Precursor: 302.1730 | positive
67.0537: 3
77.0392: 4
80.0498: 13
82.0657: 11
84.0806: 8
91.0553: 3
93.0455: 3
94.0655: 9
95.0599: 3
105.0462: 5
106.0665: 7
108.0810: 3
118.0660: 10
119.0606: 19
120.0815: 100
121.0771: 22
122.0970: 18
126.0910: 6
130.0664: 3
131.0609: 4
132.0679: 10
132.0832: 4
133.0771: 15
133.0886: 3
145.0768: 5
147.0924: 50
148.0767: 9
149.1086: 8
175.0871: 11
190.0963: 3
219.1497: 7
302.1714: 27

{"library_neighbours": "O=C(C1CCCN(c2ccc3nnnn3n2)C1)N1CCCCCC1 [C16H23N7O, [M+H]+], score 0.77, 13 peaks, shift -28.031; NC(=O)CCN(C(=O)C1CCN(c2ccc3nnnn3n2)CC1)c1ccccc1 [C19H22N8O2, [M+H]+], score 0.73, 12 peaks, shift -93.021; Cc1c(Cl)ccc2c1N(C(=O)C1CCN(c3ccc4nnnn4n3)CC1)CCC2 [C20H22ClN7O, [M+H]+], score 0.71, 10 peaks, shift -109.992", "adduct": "[M+H]+", "formula": "C14H19N7O", "name": "N-(cyclopropylmethyl)-1-{[1,2,3,4]tetrazolo[1,5-b]pyridazin-6-yl}piperidine-3-carboxamide", "smiles": "O=C(NCC1CC1)C1CCCN(c2ccc3nnnn3n2)C1", "instrument": "Bruker timsTOF Pro 2", "collision_energy": "40 eV", "ccs": "173.8"}
